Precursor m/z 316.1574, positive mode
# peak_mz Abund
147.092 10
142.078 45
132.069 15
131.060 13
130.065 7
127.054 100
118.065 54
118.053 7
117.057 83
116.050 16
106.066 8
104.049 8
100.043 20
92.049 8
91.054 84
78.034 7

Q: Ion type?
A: [M+H]+
Q: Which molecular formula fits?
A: C16H18FN5O
Q: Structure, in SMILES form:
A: CCc1ncnc(NC2CC(=O)N(C)C2c2cccnc2)c1F
Q: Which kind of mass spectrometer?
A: Bruker timsTOF Pro 2
Q: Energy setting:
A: 60 eV
Q: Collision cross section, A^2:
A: 178.7
